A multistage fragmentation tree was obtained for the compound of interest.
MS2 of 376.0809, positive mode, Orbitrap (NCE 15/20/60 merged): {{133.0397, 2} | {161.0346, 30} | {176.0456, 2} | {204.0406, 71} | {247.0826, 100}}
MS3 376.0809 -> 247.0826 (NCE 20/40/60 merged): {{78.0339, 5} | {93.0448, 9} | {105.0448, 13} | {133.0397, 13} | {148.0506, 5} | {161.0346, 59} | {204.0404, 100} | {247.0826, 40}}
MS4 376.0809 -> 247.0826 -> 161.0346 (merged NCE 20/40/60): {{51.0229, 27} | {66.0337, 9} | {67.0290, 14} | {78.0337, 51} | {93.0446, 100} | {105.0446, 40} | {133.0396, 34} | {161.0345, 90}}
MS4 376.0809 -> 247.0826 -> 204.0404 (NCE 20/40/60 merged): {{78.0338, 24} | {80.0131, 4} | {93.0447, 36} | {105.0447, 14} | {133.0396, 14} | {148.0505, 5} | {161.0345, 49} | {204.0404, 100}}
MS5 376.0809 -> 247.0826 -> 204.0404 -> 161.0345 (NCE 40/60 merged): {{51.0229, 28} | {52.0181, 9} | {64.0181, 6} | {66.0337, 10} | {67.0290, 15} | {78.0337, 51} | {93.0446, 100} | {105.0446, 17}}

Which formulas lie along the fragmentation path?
C16H15ClN5O4+ -(C5H4ClNO)-> C11H11N4O3+ -(C3H6N2O)-> C8H5N2O2+
C16H15ClN5O4+ -(C5H4ClNO)-> C11H11N4O3+ -(C2H5N)-> C9H6N3O3+ -(CHNO)-> C8H5N2O2+
What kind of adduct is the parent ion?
[M+H]+
Give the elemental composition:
C16H14ClN5O4
Enter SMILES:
Cn1c(=O)[nH]c(=O)c2cc(C(=O)NCCOc3ncccc3Cl)cnc21
